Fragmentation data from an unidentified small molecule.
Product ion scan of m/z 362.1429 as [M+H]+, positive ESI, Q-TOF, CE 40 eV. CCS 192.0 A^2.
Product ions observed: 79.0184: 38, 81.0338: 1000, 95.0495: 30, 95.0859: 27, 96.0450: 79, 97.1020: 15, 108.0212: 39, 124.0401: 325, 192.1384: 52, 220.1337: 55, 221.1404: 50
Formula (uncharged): C19H23NO4S. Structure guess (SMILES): C(=O)(NC1CCCCCC1)c1ccc(CS(=O)(=O)c2ccccc2)o1.
